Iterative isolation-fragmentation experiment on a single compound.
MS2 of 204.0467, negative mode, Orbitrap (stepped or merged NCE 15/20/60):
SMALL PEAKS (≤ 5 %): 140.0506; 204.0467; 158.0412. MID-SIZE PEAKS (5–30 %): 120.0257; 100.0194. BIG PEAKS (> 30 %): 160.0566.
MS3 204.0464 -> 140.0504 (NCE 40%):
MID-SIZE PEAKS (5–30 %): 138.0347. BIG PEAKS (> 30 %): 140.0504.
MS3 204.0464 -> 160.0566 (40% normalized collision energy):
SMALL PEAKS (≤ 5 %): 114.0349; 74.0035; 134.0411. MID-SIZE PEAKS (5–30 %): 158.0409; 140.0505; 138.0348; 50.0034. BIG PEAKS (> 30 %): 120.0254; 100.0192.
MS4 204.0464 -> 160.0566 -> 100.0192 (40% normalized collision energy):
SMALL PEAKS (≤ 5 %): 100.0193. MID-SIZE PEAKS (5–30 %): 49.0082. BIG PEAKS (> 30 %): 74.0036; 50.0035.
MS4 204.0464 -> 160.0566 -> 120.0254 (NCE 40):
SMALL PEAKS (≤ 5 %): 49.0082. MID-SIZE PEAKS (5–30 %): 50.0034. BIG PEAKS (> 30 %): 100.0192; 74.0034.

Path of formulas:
C11H7FNO2- -(CHFO2)-> C10H6N-
C11H7FNO2- -(CO2)-> C10H7FN- -(C3H5F)-> C7H2N-
C11H7FNO2- -(CO2)-> C10H7FN- -(C3H4)-> C7H3FN-
ADDUCT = [M-H]-
FORMULA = C11H8FNO2
SMILES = N#Cc1cc(F)cc(C2(C(=O)O)CC2)c1
